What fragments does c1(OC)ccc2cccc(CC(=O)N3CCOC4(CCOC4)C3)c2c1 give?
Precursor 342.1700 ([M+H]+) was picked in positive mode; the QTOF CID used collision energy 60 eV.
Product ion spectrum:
**Large (above 30% of base peak)** 171.081 [C12H11O+] 128.063 [C10H8+]
**Medium (5-30%)** 156.058 [C11H8O+] 141.071 [C11H9+]
**Small (below 5%)** 83.050 [C5H7O+] 115.055 [C9H7+] 127.055 [C10H7+]
